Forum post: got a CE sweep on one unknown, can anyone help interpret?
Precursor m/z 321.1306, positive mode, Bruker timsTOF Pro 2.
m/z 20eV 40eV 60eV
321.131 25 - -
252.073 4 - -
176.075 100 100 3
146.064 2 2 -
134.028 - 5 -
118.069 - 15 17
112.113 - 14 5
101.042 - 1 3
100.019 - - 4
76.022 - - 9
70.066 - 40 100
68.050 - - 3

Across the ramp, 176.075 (C7H14NO2S+) is the base peak at the low end and 70.066 (C4H8N+) at the high end.
1. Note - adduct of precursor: [M+H]+
2. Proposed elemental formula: C13H24N2O3S2
3. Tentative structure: CCCS(=O)(=O)N1CCCC1C(=O)N1CCSC(C)C1
